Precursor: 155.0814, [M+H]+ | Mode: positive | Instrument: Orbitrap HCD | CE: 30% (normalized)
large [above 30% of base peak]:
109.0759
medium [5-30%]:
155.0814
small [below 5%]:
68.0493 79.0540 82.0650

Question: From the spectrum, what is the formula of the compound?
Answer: C7H10N2O2
Question: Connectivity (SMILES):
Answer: n1(CC(=O)O)nc(C)cc1C
